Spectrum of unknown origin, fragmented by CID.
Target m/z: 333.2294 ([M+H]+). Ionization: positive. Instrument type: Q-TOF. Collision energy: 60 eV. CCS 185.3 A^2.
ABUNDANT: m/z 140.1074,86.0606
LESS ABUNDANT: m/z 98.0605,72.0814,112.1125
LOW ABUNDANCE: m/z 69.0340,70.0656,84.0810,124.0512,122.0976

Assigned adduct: [M+H]+. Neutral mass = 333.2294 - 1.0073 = 332.2221 Da.
14 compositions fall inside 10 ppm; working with C18H28N4O2 (+2.7 ppm; RDBE 7).
Main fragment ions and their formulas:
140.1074 C8H14NO+, loss of C10H15N3O
112.1125 C7H14N+, loss of C11H15N3O2
98.0605 C5H8NO+, loss of C13H21N3O
86.0606 C4H8NO+, loss of C14H21N3O
72.0814 C4H10N+, loss of C14H19N3O2; valine immonium
69.0340 C4H5O+, loss of C14H24N4O
It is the C18H28N4O2 compound drawn as Cc1c(NC(=O)C(C(C)C)N2CCCC2=O)cnn1C1CCCC1.
Remember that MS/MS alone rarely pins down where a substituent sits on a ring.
